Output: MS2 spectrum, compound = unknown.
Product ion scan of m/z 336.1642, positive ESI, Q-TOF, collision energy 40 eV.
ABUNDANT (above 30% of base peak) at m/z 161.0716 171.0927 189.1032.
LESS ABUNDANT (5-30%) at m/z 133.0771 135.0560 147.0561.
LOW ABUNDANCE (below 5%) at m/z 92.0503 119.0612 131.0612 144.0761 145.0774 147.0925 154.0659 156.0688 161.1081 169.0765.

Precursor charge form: [M+H]+
Chemical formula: C16H19F2N5O
Write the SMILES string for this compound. O=C(Nc1cnn(CC(F)F)c1)c1cccnc1N1CCCCC1
